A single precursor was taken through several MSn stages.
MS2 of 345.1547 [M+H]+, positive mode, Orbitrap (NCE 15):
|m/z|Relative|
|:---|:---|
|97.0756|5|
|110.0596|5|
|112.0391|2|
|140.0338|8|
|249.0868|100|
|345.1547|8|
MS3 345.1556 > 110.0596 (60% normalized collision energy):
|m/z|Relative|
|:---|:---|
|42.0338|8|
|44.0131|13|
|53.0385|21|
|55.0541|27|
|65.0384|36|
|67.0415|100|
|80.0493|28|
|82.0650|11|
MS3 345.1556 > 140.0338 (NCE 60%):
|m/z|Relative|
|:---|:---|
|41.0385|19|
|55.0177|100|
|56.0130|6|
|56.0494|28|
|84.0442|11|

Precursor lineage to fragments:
C17H21N4O4+ -(C11H13N3O3)-> C6H8NO+
C17H21N4O4+ -(C11H15N3O)-> C6H6NO3+
FORMULA	C17H20N4O4
SMILES	Cc1cc(C)n(C(CNC(=O)CN2C(=O)CCC2=O)c2ccco2)n1
